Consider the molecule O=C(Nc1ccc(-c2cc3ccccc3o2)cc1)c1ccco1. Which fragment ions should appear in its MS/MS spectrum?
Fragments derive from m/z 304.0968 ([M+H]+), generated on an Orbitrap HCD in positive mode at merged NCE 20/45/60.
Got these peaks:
Peak,m/z (Th),relative abundance (%),annotation
1,95.012,94,C5H3O2+
2,165.070,13,C13H9+
3,181.065,6,
4,183.080,17,
5,193.065,3,C14H9O+
6,208.076,23,C14H10NO+
7,209.083,4,C14H11NO+
8,211.075,5,
9,236.071,2,C15H10NO2+
10,276.102,7,C18H14NO2+
11,304.097,100,C19H14NO3+
